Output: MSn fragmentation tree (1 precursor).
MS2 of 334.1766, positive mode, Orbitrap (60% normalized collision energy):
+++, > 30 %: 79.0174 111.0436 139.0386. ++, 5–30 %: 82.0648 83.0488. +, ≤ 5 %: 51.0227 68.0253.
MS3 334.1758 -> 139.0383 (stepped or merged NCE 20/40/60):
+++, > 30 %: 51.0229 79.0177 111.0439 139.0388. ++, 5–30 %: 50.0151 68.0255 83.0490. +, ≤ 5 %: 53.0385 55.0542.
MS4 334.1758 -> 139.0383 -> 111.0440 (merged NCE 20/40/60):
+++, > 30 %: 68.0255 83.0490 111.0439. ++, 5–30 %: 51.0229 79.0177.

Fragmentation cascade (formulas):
C17H24N3O4+ -(C10H17N3O)-> C7H7O3+ -(CO)-> C6H7O2+
- Which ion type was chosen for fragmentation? [M+H]+
- What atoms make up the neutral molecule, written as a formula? C17H23N3O4
- Which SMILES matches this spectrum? COC(=O)c1ccc(CN2CCC(c3nnc(C(C)C)o3)CC2)o1
